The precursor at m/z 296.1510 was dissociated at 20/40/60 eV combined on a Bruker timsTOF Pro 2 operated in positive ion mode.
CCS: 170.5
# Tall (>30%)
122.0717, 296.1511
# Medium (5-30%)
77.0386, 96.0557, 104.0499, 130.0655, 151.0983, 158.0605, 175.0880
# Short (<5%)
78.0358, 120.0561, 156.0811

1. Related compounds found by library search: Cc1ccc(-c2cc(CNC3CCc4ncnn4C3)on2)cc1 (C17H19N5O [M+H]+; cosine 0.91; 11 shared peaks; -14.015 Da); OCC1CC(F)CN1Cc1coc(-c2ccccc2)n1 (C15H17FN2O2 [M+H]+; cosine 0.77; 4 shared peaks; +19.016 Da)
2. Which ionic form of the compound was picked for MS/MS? [M+H]+
3. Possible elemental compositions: C16H17N5O (+1.4 ppm), C8H18F5N5O (+1.9 ppm), C16H25NS2 (+3.0 ppm), C8H21N7O3S (+3.6 ppm), C11H23FN3O3P (-8.1 ppm); 19 CHNOPSFCl formulas within 10 ppm
4. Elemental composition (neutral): C16H17N5O
5. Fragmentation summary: 158.0605 C10H8NO+; 130.0655 C9H8N+; 122.0717 C6H8N3+
6. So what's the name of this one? N-[(3-phenyl-1,2-oxazol-5-yl)methyl]-5H,6H,7H,8H-[1,2,4]triazolo[1,5-a]pyridin-6-amine
7. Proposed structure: c1ccc(-c2cc(CNC3CCc4ncnn4C3)on2)cc1
